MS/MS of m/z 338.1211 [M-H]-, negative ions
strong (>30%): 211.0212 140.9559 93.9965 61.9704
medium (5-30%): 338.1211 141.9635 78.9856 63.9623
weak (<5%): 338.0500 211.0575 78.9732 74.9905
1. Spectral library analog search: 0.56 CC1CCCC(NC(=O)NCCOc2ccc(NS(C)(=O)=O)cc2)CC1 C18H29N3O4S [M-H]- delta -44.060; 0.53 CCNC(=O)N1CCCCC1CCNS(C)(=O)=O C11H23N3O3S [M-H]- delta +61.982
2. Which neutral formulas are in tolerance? C12H25N3O4S2 (-0.8 ppm), C11H21N3O9 (+1.8 ppm), C11H23FN5O2PS (-3.1 ppm), C20H18FNO3 (+3.8 ppm); 27 CHNOPSFCl formulas within 5 ppm
3. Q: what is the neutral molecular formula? C12H25N3O4S2
4. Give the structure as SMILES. CCC(C)(C)CNC(=O)N1CCS(=O)(=NS(C)(=O)=O)CC1
5. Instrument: Orbitrap ID-X
6. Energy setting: stepped or merged NCE 20/30/45/60
